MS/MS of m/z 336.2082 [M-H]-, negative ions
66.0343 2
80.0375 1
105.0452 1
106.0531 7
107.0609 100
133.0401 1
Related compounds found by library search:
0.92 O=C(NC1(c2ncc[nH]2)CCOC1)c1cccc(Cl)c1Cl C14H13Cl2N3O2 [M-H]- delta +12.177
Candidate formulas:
C21H27N3O (+0.2 ppm), C13H29ClFN7 (-0.7 ppm), C11H25F2N9O (+1.4 ppm), C13H31N5O3S (+2.1 ppm); 8 CHNOPSFCl formulas within 5 ppm
Give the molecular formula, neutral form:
C21H27N3O
Which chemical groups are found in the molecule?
amide; benzene ring; imidazole
Which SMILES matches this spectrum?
O=C(NCC1(Cc2ccccc2)CCCCC1)C1CC1c1c[nH]cn1
Instrument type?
Orbitrap ID-X
CE:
NCE 60%
